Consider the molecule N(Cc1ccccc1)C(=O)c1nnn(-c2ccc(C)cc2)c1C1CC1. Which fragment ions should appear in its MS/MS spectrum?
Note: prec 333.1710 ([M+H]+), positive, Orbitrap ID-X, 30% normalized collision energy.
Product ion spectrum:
strong (>30%): 91.054
medium (5-30%): 158.096 170.096 172.112 198.091
weak (<5%): 144.081 155.073 199.087 200.107
